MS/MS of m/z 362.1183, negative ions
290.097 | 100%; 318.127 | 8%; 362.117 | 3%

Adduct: [M-H]-
Candidate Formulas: C11H20F3N3O7 (+0.7 ppm), C17H21N3O4S (+0.8 ppm), C10H18FN9O3S (+5.1 ppm); 92 CHNOPSFCl formulas within 10 ppm
Formula: C17H21N3O4S
Fragments: 318.127 C16H20N3O2S-; 290.097 C14H16N3O2S-
Neutral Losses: CO2 (carbon dioxide) to 318.127
Smiles: CCn1cc(S(=O)(=O)N2CCN(c3ccccc3)CC2)cc1C(=O)O
Instrument: Bruker timsTOF Pro 2
Collision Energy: 20 eV
Ccs: 203.6
